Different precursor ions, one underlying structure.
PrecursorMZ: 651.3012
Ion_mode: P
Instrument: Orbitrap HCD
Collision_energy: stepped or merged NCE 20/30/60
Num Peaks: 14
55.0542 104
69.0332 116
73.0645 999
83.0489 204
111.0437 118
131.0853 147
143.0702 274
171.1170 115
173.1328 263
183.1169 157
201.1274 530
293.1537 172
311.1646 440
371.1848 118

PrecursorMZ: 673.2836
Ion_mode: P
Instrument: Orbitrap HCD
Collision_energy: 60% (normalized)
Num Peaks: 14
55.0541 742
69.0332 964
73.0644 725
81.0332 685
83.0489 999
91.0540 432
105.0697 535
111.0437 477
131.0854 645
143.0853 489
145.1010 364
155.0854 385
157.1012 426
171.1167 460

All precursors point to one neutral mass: 650.2939 from 651.3012 as [M+H]+; 650.2944 from 673.2836 as [M+Na]+.
Question: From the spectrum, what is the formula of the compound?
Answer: C33H46O13
Question: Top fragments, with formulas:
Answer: from the [M+Na]+ precursor, 83.0489 C5H7O+; 81.0332 C5H5O+; 73.0644 C4H9O+; 69.0332 C4H5O+; 55.0541 C4H7+
Question: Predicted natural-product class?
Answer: Terpenoids > Diterpenoids
Question: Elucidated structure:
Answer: CCC(C)(OC(C)=O)C(=O)OC1C(OC(C)=O)CC2C(C)(C3CC4C=COC4O3)C(C)CC(OC(C)=O)C2(COC(C)=O)C12CO2
Question: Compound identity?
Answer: Clerodendrin b acetate
